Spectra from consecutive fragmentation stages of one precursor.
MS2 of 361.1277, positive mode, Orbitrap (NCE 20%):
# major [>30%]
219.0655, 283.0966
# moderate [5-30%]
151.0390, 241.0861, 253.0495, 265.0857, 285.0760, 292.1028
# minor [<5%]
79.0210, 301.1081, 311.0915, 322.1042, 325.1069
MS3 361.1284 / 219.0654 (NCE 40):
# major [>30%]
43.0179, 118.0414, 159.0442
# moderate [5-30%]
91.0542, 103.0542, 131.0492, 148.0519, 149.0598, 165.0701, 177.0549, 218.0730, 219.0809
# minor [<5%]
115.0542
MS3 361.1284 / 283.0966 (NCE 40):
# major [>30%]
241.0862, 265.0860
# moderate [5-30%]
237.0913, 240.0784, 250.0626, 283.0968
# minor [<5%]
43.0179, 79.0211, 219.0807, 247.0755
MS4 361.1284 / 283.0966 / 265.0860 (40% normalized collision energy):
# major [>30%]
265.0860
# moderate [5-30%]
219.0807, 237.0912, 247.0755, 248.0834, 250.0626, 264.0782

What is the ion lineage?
C19H21O7+, minus C7H10O3 gives C12H11O4+
C19H21O7+, minus C2H6O3 gives C17H15O4+, minus H2O gives C17H13O3+
Ion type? [M+H]+
Elemental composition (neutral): C19H20O7
State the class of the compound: Benzofurans
Top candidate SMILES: COC(=O)C1C(CC(C)=O)C=CC(O)C12Oc1cc(C)cc(O)c1C2=O
